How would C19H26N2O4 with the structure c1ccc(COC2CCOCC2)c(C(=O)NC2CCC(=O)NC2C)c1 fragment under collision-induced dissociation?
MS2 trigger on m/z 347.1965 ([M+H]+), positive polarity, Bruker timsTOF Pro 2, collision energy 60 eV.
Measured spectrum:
{"data": {"183.092": [3, "C12H11N2+"], "158.061": [4, "C10H8NO+"], "135.044": [15, "C8H7O2+"], "134.060": [100, "C8H8NO+"], "132.044": [2, "C8H6NO+"], "130.065": [2, "C9H8N+"], "116.050": [51, "C8H6N+"], "112.076": [15, "C6H10NO+"], "91.055": [5, "C7H7+"], "89.039": [5, "C7H5+"], "84.081": [11, "C5H10N+"], "79.055": [4, "C6H7+"], "77.039": [3, "C6H5+"]}}
Ion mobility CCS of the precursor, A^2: 178.2
